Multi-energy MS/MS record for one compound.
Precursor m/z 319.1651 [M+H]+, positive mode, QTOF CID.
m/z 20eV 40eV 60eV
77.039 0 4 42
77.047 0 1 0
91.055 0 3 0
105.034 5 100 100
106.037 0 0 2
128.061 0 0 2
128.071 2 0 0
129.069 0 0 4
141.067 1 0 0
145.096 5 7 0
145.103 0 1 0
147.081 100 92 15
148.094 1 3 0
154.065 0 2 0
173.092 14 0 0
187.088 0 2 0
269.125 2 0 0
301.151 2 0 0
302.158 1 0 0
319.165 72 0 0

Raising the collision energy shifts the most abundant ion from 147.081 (C10H11O+) to 105.034 (C7H5O+).
FRAGMENTS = 173.092 C7H13N2O3+, 147.081 C10H11O+, 105.034 C7H5O+, 77.039 C6H5+
FORMULA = C17H22N2O4
SMILES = COCC(=O)NC1CN(C(=O)C2(c3ccccc3)CCCO2)C1
